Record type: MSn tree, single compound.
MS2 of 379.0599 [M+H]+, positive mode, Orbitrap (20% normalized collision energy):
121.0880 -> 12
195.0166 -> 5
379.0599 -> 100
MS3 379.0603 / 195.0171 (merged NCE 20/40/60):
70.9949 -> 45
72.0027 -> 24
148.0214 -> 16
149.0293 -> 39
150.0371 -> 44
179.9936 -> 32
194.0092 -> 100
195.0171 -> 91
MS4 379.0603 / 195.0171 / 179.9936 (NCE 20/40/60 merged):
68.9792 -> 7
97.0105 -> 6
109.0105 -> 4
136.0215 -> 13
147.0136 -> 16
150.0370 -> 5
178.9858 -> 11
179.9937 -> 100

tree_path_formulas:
C17H19N2O2S3+, minus C8H10NO2S gives C9H9NS2+, minus CH3 gives C8H6NS2+
formula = C17H18N2O2S3
name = N-(3,5-dimethylphenyl)-2-methyl-5-(4-methyl-1,3-thiazol-2-yl)thiophene-3-sulfonamide
smiles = Cc1cc(C)cc(NS(=O)(=O)c2cc(-c3nc(C)cs3)sc2C)c1
